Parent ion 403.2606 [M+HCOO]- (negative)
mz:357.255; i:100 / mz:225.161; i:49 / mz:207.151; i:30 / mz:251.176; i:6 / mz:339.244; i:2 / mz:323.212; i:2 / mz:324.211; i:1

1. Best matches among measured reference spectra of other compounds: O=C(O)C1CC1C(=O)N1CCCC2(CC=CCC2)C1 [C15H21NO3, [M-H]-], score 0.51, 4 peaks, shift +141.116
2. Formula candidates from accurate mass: C22H34N2O2 (+1.0 ppm), C20H33F3N2 (+7.9 ppm), C18H30N8 (+8.5 ppm), C19H35F5 (-9.8 ppm); 14 CHNOPSFCl formulas within 10 ppm
3. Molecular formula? C22H34N2O2
4. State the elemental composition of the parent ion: C23H35N2O4-
5. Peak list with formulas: 357.255 C22H33N2O2-, 251.176 C14H23N2O2-, 225.161 C12H21N2O2-, 207.151 C12H19N2O-
6. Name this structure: N-[1-(2,6-dimethylphenyl)ethyl]-4-(2,2-dimethylpropanamido)cyclohexane-1-carboxamide
7. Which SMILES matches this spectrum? Cc1cccc(C)c1C(C)NC(=O)C1CCC(NC(=O)C(C)(C)C)CC1
8. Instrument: Bruker timsTOF Pro 2
9. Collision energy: 40 eV
10. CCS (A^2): 203.3
